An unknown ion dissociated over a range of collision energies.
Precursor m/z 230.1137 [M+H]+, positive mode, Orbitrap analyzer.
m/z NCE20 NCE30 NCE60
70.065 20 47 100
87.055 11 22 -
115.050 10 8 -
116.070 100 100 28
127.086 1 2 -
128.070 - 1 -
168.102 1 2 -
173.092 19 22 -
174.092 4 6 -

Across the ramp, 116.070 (C5H10NO2+) is the base peak at the low end and 70.065 (C4H8N+) at the high end.
fragments: 173.092 C7H13N2O3+, 116.070 C5H10NO2+, 115.050 C4H7N2O2+, 87.055 C3H7N2O+, 70.065 C4H8N+
formula: C9H15N3O4
smiles: NCC(=O)NCC(=O)N1CCCC1C(=O)O
name: H-Gly-Gly-Pro-OH
